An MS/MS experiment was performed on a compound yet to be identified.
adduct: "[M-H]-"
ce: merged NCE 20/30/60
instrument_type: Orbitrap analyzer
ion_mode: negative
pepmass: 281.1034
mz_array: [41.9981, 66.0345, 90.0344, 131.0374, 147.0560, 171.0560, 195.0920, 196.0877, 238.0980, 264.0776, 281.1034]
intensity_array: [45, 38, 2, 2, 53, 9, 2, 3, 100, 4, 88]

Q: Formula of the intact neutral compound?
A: C15H14N4O2
Q: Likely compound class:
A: Indolines
Q: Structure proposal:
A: CC(=C1C(=O)Nc2ccc(NC(N)=O)cc21)c1ccc[nH]1
